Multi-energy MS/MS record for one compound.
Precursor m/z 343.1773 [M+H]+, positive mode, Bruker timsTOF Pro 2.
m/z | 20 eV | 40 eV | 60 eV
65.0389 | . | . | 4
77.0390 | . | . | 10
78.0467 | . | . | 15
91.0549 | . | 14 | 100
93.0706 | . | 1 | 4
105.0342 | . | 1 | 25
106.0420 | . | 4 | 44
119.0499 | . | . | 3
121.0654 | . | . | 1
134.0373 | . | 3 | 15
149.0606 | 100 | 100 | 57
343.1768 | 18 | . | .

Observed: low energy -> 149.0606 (C9H9O2+) base peak; high energy -> 91.0549 (C7H7+) base peak.
FRAGMENTS	149.0606 C9H9O2+, 105.0342 C7H5O+, 91.0549 C7H7+, 78.0467 C6H6+, 77.0390 C6H5+
FORMULA	C18H22N4O3
SMILES	COc1ccnc(N2CCN(C(=O)c3cc(C)ccc3OC)CC2)n1
